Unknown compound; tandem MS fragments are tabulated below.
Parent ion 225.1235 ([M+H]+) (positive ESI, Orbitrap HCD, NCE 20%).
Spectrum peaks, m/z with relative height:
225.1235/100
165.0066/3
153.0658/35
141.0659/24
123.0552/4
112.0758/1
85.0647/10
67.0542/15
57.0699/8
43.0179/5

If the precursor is [M+H]+, then M = 225.1235 - 1.0073 = 224.1162 Da.
With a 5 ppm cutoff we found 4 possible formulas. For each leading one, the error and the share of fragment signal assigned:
C11H16N2O3 +0.6 ppm, 97%
C9H18F2N2S +1.6 ppm, 22%
C6H17ClN6O +4.4 ppm, 22%
C8H17FN2O4 -4.5 ppm, 22%
Checked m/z 153.0658 again - fits C7H9N2O2+ under C11H16N2O3, nothing fits under C9H18F2N2S.
With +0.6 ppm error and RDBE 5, C11H16N2O3 fits the fragments better than the alternatives.
Working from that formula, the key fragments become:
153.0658 C7H9N2O2+, loss of C4H8O
141.0659 C6H9N2O2+, loss of C5H8O
123.0552 C6H7N2O+, loss of C5H10O2
85.0647 C5H9O+, loss of C6H8N2O2
67.0542 C5H7+, loss of C6H10N2O3
57.0699 C4H9+, loss of C7H8N2O3; butyl cation
43.0179 C2H3O+, loss of C9H14N2O2
Matched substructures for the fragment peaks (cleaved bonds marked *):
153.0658 *C(*)n1nc(C)c(C(=O)O)c1C
141.0659 *n1nc(C)c(C(=O)O)c1C
123.0552 *C(=O)c1c(C)nn(*)c1C
85.0647 *C1CCOCC1
The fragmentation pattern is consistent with Cc1nn(C2CCOCC2)c(C)c1C(=O)O, formula C11H16N2O3.
